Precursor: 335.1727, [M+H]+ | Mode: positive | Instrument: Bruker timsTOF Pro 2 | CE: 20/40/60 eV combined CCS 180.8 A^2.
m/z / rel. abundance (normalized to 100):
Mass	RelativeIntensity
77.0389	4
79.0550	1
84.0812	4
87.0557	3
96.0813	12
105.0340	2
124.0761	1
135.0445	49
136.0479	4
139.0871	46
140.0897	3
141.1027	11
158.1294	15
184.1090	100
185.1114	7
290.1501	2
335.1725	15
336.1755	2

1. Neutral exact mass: 334.1641
2. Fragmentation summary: 184.1090 C8H14N3O2+, 139.0871 C7H11N2O+, 135.0445 C8H7O2+
3. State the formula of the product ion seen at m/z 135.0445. C8H7O2+
4. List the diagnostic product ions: 135.0445 = methylenedioxybenzyl or methoxybenzoyl; 84.0812 = tetrahydropyridinium (piperidine type); 77.0389 = phenyl
5. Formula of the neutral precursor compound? C16H22N4O4
6. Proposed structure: NC(=O)CN1CCC(NC(=O)NCc2ccc3c(c2)OCO3)CC1
